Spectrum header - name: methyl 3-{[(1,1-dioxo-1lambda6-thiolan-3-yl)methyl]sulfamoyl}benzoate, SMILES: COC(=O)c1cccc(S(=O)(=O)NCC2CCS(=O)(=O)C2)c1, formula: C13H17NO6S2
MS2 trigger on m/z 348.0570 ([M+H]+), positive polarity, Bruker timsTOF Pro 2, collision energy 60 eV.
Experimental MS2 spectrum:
s (>30%)	77.0386 [C6H5+] / 105.0337 [C7H5O+] / 75.0228 [C6H3+] / 119.0133 [C7H3O2+] / 120.0209 [C7H4O2+] / 87.0263 [C4H7S+] / 93.0335 [C6H5O+] / 103.0179 [C7H3O+] / 135.0452 [C8H7O2+] / 92.0263 [C6H4O+]
m (5-30%)	76.0304 [C6H4+] / 117.0371 [C5H9OS+] / 121.0290 [C7H5O2+] / 65.0386 [C5H5+] / 74.0151 [C6H2+] / 92.0507
